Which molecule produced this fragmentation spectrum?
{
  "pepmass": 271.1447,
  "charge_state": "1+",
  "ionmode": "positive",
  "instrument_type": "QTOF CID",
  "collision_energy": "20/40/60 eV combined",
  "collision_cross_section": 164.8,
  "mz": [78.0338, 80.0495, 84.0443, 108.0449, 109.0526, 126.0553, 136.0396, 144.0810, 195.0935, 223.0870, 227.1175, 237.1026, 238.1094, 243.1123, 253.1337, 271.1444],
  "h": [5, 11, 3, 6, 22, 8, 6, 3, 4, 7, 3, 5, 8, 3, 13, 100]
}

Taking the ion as [M+H]+, the neutral mass is 271.1447 - 1.0073 = 270.1374 Da.
There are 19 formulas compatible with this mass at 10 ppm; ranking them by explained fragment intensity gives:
C16H18N2O2 +2.2 ppm, 89%
C13H19FN2O3 -2.0 ppm, 79%
C9H15FN8O +7.9 ppm, 78%
C11H19ClN6 +5.4 ppm, 67%
C7H20FN6O2P +1.8 ppm, 66%
With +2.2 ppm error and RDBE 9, C16H18N2O2 fits the fragments better than the alternatives.
Top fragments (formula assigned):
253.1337 C16H17N2O+, loss of water (H2O)
238.1094 C15H14N2O+, loss of CH5O
223.0870 C14H11N2O+, loss of C2H8O
109.0526 C6H7NO+, loss of C10H12NO
80.0495 C5H6N+, loss of C11H13NO2
Annotated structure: N-(2-ethyl-6-methylphenyl)-1-methyl-2-oxo-1,2-dihydropyridine-4-carboxamide (C16H18N2O2), CCc1cccc(C)c1NC(=O)c1ccn(C)c(=O)c1
